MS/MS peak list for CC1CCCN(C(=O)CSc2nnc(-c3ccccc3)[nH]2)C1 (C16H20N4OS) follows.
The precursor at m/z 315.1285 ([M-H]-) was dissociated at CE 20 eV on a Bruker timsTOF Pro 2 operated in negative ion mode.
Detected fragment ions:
Mass, Abund [%], assignment
175.021, 8, 
188.028, 6, C9H6N3S-
216.023, 100, C10H6N3OS-
315.129, 55, C16H19N4OS-
